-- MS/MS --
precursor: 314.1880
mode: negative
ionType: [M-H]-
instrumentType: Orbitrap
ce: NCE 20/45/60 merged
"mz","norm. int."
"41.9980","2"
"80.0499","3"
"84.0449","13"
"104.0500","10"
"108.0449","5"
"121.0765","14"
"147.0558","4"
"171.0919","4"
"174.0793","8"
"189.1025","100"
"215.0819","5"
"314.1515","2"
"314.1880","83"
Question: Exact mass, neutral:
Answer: 315.1947
Question: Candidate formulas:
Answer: C10H27ClFN7O (+1.0 ppm), C18H25N3O2 (+1.9 ppm), C8H23F2N9O2 (+3.2 ppm), C8H26FN9OS (-3.9 ppm), C17H30ClNO2 (-3.9 ppm); 12 CHNOPSFCl formulas within 5 ppm
Question: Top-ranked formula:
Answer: C18H25N3O2
Question: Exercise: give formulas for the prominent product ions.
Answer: 215.0819 C12H11N2O2-; 189.1025 C11H13N2O-; 174.0793 C10H10N2O-; 147.0558 C8H7N2O-; 121.0765 C7H9N2-; 108.0449 C6H6NO-; 104.0500 C7H6N-; 84.0449 C4H6NO-
Question: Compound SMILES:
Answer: Cc1ccc(NC(=O)NC2CCCCC2)cc1NC(=O)C1CC1
